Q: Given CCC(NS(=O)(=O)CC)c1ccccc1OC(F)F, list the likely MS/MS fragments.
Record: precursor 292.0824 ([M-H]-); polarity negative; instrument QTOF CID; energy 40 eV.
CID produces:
| Peak m/z | Rel. Int. | label |
| --- | --- | --- |
| 63.9625 | 3 | O2S- |
| 78.9735 | 11 | HNO2S- |
| 79.9818 | 49 | H2NO2S- |
| 93.0012 | 5 | C2H5O2S- |
| 93.0350 | 89 | C6H5O- |
| 108.0130 | 100 | C2H6NO2S- |
| 148.0457 | 3 | C5H10NO2S- |
CCS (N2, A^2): 158.0
